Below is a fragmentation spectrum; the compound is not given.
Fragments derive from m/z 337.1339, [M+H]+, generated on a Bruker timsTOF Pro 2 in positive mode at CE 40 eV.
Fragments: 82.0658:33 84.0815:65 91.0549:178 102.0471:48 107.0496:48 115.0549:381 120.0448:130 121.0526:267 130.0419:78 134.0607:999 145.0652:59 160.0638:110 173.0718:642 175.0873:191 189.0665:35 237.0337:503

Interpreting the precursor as [M+H]+ gives M = 337.1339 - 1.0073, i.e. 336.1266 Da.
With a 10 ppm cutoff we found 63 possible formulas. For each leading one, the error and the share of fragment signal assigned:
C15H18ClFN6 +0.2 ppm, 100%
C13H14F2N8O +2.3 ppm, 100%
C15H20N4O3S +3.0 ppm, 100%
C13H17FN8S -4.4 ppm, 100%
C9H21N8O2PS +6.1 ppm, 100%
While C15H20N4O3S and C15H18ClFN6 explain an equal share of the peaks, the assignment goes to C15H20N4O3S (+3.0 ppm, RDBE 8).
Subformula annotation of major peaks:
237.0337 C10H9N2O3S+, loss of C5H12N2
175.0873 C10H11N2O+, loss of C5H10N2O2S
173.0718 C10H9N2O+, loss of C5H12N2O2S
160.0638 C9H8N2O+, loss of C6H13N2O2S
130.0419 C4H8N3S+, loss of C11H13NO3
91.0549 C7H7+, loss of C8H14N4O3S
84.0815 C5H10N+, loss of C10H11N3O3S
Structural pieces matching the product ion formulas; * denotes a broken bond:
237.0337 *S(=O)(=O)c1cnn(-c2ccccc2OC)c1
175.0873 *c1cnn(-c2ccccc2OC)c1
173.0718 *c1cnn(-c2ccccc2OC)c1
160.0638 *Oc1ccccc1-n1cc(*)cn1
It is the C15H20N4O3S compound drawn as COc1ccccc1-n1cc(S(=O)(=O)N2CCCC2CN)cn1.
